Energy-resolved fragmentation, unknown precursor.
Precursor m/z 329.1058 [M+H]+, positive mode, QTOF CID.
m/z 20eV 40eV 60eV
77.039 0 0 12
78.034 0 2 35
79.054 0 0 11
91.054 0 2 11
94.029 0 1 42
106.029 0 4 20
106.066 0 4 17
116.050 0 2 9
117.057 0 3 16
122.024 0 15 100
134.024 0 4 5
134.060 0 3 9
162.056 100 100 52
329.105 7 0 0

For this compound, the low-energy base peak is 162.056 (C9H8NO2+) and the high-energy base peak is 122.024 (C6H4NO2+).
FRAGMENTS: 162.056 C9H8NO2+, 122.024 C6H4NO2+, 117.057 C8H7N+, 106.066 C7H8N+, 106.029 C6H4NO+, 94.029 C5H4NO+, 91.054 C7H7+, 78.034 C5H4N+
FORMULA: C18H17ClN2O2
SMILES: c1cc(C(=O)N2c3ccc(Cl)cc3CC2C)c(=O)n(C2CC2)c1
